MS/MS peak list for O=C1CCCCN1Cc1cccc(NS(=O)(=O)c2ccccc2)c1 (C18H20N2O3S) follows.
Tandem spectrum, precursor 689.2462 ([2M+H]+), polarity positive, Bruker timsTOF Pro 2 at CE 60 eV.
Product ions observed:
mz,intensity
246.059,100
182.097,17
112.076,12
107.073,11
CCS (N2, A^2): 247.2
